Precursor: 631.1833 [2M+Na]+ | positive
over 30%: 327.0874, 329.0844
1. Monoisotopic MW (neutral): 304.0979
2. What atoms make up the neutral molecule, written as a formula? C16H17ClN2O2
3. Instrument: Bruker timsTOF Pro 2
4. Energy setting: 20 eV
5. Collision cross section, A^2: 235.6
